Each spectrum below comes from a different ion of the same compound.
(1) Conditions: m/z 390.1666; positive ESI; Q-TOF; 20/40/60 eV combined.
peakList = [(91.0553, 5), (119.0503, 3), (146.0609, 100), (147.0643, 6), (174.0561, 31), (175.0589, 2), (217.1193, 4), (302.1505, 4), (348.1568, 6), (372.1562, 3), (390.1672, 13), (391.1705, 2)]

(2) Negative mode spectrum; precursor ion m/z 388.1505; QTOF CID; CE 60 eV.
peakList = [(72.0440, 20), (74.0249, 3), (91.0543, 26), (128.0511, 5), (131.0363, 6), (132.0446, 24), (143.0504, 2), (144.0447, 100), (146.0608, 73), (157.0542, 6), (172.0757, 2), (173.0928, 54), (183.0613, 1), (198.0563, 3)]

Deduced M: 389.1593 from 390.1666 as [M+H]+; 389.1578 from 388.1505 as [M-H]-.
So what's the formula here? C19H23N3O6
Can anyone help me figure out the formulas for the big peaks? from the [M+H]+ precursor, 348.1568 C17H22N3O5+, 217.1193 C9H17N2O4+, 174.0561 C10H8NO2+, 146.0609 C9H8NO+, 91.0553 C7H7+
Output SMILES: C1(CN(CC(=O)O)C(C)=O)CN(C(=O)CN2Cc3ccccc3C2=O)CCO1
